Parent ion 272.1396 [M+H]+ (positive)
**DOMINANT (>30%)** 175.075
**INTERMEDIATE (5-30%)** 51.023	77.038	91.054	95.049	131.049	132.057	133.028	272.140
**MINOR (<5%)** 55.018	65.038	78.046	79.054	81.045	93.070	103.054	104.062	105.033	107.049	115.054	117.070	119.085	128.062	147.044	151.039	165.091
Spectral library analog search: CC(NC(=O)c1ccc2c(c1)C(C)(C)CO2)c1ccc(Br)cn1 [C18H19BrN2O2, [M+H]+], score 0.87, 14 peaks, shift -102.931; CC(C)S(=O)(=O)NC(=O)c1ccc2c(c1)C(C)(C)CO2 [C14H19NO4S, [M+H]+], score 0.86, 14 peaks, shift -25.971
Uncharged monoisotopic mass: 271.1321
State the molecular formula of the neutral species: C15H17N3O2
Fragment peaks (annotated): 175.075 C11H11O2+; 133.028 C8H5O2+; 132.057 C9H8O+; 131.049 C9H7O+; 91.054 C7H7+; 77.038 C6H5+; 65.038 C5H5+; 51.023 C4H3+
Any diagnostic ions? 77.038 = phenyl
Structure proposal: CC1(C)COc2ccc(C(=O)NCc3ccn[nH]3)cc21
Instrument: Orbitrap ID-X, MSn scans merged into one pseudo-MS2
Collision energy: NCE 15/20/30/40/60 merged
